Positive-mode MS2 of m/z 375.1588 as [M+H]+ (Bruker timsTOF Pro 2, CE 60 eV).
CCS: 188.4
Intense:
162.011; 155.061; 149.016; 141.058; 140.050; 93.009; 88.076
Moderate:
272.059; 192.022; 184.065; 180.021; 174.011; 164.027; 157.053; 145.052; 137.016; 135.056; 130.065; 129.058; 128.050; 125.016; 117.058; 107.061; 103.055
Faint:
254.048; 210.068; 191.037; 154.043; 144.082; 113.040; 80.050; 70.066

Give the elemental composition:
C19H23ClN4O2
Ion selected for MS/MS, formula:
C19H24ClN4O2+
Exercise: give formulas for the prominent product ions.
272.059 C14H11ClN3O+; 162.011 C9H5ClN+; 149.016 C9H6Cl+; 141.058 C10H7N+; 137.016 C8H6Cl+; 125.016 C7H6Cl+; 93.009 C4HN2O+; 88.076 C4H10NO+
Give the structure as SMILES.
CC(C)c1nc(C#N)c(NCC(c2ccccc2Cl)N2CCOCC2)o1
What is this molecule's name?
5-{[2-(2-chlorophenyl)-2-(morpholin-4-yl)ethyl]amino}-2-(propan-2-yl)-1,3-oxazole-4-carbonitrile
